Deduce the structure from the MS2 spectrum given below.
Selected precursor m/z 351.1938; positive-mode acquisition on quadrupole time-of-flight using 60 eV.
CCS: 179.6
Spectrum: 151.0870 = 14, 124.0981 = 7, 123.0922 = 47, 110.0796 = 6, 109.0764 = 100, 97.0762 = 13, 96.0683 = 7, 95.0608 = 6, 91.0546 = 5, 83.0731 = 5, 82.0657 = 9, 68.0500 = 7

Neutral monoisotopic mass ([M+H]+): 351.1938 - 1.0073 = 350.1865 Da
41 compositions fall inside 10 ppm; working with C19H22N6O (+2.9 ppm; RDBE 12).
Consistent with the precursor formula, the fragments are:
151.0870 C8H11N2O+, loss of C11H12N4
123.0922 C7H11N2+, loss of C12H12N4O
109.0764 C6H9N2+, loss of C13H14N4O
97.0762 C5H9N2+, loss of C14H14N4O
96.0683 C5H8N2+, loss of C14H15N4O
95.0608 C5H7N2+, loss of C14H16N4O
83.0731 C5H9N+, loss of C14H14N5O
82.0657 C5H8N+, loss of C14H15N5O
68.0500 C4H6N+, loss of C15H17N5O
Product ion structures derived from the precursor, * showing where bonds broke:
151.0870 *C(=O)CCc1cn(C)nc1C
123.0922 *CCc1cn(C)nc1C
109.0764 *Cc1cn(C)nc1C
97.0762 *c1cn(C)nc1C
Correct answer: Cc1nn(C)cc1CCC(=O)N1CC(n2cc(-c3ccccc3)nn2)C1 with formula C19H22N6O
